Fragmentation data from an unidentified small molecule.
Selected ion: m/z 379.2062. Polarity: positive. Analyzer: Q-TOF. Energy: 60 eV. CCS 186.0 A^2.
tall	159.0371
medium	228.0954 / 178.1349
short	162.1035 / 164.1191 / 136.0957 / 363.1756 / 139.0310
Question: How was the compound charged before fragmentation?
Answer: [M+H]+
Question: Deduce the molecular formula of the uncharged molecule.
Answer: C18H24F2N6O
Question: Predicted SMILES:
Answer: Cc1cc(N2CCN(C(=O)c3cnn(C)c3C(F)F)CC2)nc(C(C)C)n1
